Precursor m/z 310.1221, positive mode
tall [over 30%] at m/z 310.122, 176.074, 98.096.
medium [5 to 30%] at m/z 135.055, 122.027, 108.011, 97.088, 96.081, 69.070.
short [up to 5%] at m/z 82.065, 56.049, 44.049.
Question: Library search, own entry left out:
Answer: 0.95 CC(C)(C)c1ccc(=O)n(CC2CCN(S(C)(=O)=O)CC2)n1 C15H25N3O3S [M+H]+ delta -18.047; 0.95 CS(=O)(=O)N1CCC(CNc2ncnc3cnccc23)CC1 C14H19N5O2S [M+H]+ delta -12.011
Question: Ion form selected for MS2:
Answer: [M+H]+
Question: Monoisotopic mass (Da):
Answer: 309.1147
Question: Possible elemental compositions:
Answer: C14H19N3O3S (+0.4 ppm), C14H16F5NO (-1.2 ppm), C11H20FN3O4S (-3.3 ppm); 19 CHNOPSFCl formulas within 5 ppm
Question: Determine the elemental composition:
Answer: C14H19N3O3S
Question: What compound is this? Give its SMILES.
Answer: CS(=O)(=O)N1CCC(CNc2nc3ccccc3o2)CC1
Question: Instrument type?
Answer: Orbitrap ID-X, MSn scans merged into one pseudo-MS2
Question: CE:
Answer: NCE 20/40/45/60 merged
